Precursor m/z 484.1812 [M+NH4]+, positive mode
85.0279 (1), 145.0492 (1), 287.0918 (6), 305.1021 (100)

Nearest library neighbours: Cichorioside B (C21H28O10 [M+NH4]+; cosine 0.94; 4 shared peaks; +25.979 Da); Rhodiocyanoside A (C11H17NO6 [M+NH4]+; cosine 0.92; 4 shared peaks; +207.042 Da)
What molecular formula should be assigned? C22H26O11
Which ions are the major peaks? 305.1021 C16H17O6+; 287.0918 C16H15O5+
Which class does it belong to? Coumarins and derivatives / Furanocoumarins
SMILES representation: o1c(=O)ccc2c(OCC(O)C(C)(C)OC3OC(CO)C(O)C(O)C3O)c3ccoc3cc12
Anyone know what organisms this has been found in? Prangos pabularia
MS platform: Orbitrap ID-X
Collision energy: NCE 20%
